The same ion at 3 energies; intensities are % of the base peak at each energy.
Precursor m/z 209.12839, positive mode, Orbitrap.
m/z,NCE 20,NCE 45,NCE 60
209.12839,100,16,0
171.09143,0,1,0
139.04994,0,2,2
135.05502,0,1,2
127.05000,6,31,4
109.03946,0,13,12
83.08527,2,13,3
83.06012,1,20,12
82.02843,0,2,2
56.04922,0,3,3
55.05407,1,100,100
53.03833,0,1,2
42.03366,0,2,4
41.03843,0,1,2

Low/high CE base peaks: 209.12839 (C11H17N2O2+) / 55.05407 (C4H7+).
Which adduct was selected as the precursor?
[M+H]+
For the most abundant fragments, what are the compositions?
127.05000 C5H7N2O2+, 109.03946 C5H5N2O+, 83.08527 C6H11+, 83.06012 C4H7N2+, 55.05407 C4H7+
Which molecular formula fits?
C11H16N2O2
Putative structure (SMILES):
Cn1cc(C(=O)O)c(C2CCCCC2)n1
